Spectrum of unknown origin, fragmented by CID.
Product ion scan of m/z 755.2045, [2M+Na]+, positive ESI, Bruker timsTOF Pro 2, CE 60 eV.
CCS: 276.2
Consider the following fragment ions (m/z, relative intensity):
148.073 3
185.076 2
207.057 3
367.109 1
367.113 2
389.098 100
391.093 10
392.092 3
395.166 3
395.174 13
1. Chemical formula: C17H22N2O3S2
2. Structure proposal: CN(C(=O)C1CSCN1S(=O)(=O)c1ccc2c(c1)CCC2)C1CC1
